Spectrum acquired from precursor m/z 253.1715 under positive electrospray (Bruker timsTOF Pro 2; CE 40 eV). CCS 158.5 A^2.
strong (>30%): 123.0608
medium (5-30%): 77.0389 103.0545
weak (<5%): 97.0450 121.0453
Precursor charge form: [M+H]+. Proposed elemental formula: C14H21FN2O. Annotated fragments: 123.0608 C8H8F+; 103.0545 C8H7+; 77.0389 C6H5+. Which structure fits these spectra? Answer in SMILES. Cc1ccc(F)cc1CNC(C(N)=O)C(C)(C)C.
